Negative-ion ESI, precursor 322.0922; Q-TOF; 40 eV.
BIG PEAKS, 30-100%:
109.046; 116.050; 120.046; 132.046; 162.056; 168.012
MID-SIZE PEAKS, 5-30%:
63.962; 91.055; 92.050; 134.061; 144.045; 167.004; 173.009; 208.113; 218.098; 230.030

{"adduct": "[M-H]-", "neutral_mass": "323.0991", "fragments": "168.012 C7H6NO2S-, 109.046 C7H6F-, 63.962 O2S-", "formula": "C16H18FNO3S", "rdbe": "8", "groups": "alcohol; sulfonamide; benzene ring; aryl fluoride", "smiles": "O=S(=O)(Cc1ccccc1F)NCC(O)Cc1ccccc1"}
